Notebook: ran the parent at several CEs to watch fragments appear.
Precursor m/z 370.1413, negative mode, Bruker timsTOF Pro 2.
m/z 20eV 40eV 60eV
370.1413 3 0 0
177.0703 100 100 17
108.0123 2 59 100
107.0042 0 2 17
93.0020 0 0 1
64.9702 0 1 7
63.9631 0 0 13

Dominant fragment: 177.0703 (C6H13N2O2S-) at low energy, 108.0123 (C2H6NO2S-) at high energy.
- What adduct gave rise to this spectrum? [M-H]-
- Assign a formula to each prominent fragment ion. 177.0703 C6H13N2O2S-, 108.0123 C2H6NO2S-, 63.9631 O2S-
- Which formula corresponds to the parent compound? C14H24F3N3O3S
- Propose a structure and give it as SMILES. CCNS(=O)(=O)C1CCN(C(=O)NCC2(C(F)(F)F)CCCC2)C1
